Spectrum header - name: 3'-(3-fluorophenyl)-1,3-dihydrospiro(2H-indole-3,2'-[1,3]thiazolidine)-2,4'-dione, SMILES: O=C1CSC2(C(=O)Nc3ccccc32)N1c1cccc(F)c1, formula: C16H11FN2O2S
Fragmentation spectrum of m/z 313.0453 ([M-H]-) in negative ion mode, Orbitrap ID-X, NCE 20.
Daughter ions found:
{"m_z": [313.044,269.054,235.067,176.017,239.062,249.048,116.050,148.022],
 "relInt": [100.0,98.8,63.4,30.2,5.5,2.8,2.3,2.2],
 "label": ["C16H10FN2O2S-","C15H10FN2S-","C15H8FN2-","C9H6NOS-","C14H8FN2O-","C15H9N2S-","C8H6N-","C8H6NS-"]}
